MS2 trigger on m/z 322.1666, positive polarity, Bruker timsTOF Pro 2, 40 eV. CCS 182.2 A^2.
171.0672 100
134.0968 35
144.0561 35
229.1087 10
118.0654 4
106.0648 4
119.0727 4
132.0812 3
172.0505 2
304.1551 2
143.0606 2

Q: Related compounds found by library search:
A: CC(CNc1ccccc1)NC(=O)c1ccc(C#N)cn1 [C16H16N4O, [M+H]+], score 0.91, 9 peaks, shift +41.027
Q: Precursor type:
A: [M+H]+
Q: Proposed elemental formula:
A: C18H19N5O
Q: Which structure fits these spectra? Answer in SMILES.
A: CC(CNc1ccccc1)NC(=O)c1cc(-n2cccn2)ccn1
